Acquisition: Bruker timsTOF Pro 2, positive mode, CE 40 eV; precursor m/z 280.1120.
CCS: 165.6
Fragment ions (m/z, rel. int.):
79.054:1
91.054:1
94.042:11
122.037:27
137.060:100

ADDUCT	[M+H]+
FORMULA	C13H17N3O2S
GROUPS	phenol; methoxy; benzene ring
SMILES	CCCc1nnc(NCc2ccc(OC)c(O)c2)s1
